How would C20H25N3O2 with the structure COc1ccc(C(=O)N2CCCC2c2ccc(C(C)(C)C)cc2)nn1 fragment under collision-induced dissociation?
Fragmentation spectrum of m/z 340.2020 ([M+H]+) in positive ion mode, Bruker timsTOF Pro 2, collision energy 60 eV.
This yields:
strong (>30%): 81.0455 91.0547 109.0393 137.0352
medium (5-30%): 82.0296 83.0248 94.0170 115.0547 116.0626 117.0705 127.0536 128.0627 129.0704 131.0863 132.0937 157.1021
weak (<5%): 66.0110 94.0055 105.0706 119.0862
Collision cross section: 182.5
